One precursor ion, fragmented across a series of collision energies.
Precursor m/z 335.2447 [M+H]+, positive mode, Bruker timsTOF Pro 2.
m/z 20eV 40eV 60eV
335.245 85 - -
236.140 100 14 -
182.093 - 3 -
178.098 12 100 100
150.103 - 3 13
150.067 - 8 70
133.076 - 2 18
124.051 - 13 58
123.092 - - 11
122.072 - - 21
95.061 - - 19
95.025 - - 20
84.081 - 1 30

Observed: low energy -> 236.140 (C12H18N3O2+) base peak; high energy -> 178.098 (C9H12N3O+) base peak.
Q: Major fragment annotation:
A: 236.140 C12H18N3O2+; 178.098 C9H12N3O+; 150.103 C8H12N3+; 150.067 C7H8N3O+; 133.076 C8H9N2+; 124.051 C5H6N3O+; 123.092 C7H11N2+; 122.072 C6H8N3+
Q: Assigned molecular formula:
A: C18H30N4O2
Q: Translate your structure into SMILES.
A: OCCCOc1cncc(N2CCCC(N3CCCCCC3)C2)n1
